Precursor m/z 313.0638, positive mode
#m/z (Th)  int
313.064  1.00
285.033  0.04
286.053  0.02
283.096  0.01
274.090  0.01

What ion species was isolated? [M+H]+. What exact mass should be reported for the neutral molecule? 312.0569. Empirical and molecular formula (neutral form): C16H12N2O3S. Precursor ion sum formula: C16H13N2O3S+. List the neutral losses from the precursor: C2H4 (ethylene) to 285.033. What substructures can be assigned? nitrile, benzene ring, thiazole. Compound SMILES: c1cc2cc(-c3csc(CC#N)n3)c(=O)oc2cc1OCC. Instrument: Orbitrap ID-X. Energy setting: NCE 20.
